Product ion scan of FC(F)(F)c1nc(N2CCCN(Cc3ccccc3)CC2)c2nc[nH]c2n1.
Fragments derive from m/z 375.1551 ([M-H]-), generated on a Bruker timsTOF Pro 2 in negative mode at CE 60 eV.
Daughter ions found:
214.035 = 100 C7H3F3N5-, 200.032 = 48, 117.021 = 25 C5HN4-, 201.031 = 18, 186.017 = 13, 228.050 = 10 C8H5F3N5-, 187.024 = 8 C6H2F3N4-, 212.019 = 7 C7HF3N5-, 216.051 = 6 C7H5F3N5-, 226.035 = 4 C8H3F3N5-, 256.082 = 4 C10H9F3N5-, 242.067 = 3 C9H7F3N5-, 132.032 = 2 C5H2N5-
